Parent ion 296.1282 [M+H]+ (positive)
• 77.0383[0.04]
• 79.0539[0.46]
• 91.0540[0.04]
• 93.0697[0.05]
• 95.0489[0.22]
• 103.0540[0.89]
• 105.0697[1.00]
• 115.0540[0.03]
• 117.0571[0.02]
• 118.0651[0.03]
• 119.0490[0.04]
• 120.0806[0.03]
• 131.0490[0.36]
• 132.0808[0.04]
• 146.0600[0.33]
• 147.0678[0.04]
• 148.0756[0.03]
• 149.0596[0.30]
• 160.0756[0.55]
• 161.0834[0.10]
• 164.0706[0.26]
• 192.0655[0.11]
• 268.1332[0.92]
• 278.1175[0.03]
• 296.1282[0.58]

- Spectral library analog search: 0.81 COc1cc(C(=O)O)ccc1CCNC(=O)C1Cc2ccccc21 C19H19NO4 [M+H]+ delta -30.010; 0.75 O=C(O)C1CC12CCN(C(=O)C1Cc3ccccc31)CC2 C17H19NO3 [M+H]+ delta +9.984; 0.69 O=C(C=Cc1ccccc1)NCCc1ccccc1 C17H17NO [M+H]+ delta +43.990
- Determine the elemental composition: C18H17NO3
- Key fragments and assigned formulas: 268.1332 C17H18NO2+; 160.0756 C10H10NO+; 149.0596 C9H9O2+; 146.0600 C9H8NO+; 131.0490 C9H7O+; 105.0697 C8H9+; 103.0540 C8H7+; 79.0539 C6H7+
- Propose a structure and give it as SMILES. O=C(O)c1ccc(CCNC(=O)C2Cc3ccccc32)cc1
- MS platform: Orbitrap ID-X
- Which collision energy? stepped or merged NCE 15/20/30/60
